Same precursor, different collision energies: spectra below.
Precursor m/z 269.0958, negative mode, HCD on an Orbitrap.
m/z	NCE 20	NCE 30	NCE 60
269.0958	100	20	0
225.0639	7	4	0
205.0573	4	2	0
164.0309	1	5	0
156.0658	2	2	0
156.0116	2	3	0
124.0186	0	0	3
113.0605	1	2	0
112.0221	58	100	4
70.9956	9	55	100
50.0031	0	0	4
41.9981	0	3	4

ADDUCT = [M-H]-
FORMULA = C12H18N2O3S
SMILES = O=C(NC(C)(C(=O)O)C(C)C)c1sc(C)nc1C
NAME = 2-[(2,4-dimethyl-1,3-thiazol-5-yl)formamido]-2,3-dimethylbutanoic acid
